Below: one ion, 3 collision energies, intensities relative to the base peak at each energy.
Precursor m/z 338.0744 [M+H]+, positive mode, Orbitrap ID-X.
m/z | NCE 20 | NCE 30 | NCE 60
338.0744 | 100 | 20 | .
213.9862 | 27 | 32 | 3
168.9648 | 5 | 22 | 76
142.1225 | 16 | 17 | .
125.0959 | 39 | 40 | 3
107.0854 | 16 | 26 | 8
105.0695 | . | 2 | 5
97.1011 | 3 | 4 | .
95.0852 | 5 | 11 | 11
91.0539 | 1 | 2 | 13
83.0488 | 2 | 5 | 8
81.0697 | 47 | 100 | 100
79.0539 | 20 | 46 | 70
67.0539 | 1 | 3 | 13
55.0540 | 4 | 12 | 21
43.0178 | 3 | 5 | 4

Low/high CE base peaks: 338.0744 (C16H21BrNO2+) / 81.0697 (C6H9+).
Fragments: 213.9862 C8H9BrNO+; 168.9648 C7H6Br+; 142.1225 C8H16NO+; 125.0959 C8H13O+; 107.0854 C8H11+; 95.0852 C7H11+; 91.0539 C7H7+; 81.0697 C6H9+
Formula: C16H20BrNO2
Smiles: O=C(Cc1ccc(Br)cc1)NC1CCC12CCOCC2
